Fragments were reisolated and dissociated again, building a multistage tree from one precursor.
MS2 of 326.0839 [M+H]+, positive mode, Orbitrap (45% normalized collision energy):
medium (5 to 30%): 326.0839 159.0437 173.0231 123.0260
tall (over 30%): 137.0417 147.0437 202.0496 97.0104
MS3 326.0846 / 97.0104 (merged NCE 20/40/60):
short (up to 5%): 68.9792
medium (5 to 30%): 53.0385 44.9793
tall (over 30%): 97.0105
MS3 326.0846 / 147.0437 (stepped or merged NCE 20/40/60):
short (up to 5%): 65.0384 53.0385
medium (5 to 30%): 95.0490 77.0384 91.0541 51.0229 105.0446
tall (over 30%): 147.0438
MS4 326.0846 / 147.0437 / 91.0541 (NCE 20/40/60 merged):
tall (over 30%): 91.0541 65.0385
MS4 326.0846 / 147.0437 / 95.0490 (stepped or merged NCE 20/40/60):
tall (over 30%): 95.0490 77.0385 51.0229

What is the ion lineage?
C18H16NO3S+, minus C13H11NO3 gives C5H5S+
C18H16NO3S+, minus C9H9NOS gives C9H7O2+, minus C2O2 gives C7H7+
C18H16NO3S+, minus C9H9NOS gives C9H7O2+, minus C3O gives C6H7O+
{"formula": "C18H15NO3S", "smiles": "O=C(c1cc(=O)c2ccccc2o1)N1CCC(c2cccs2)C1"}
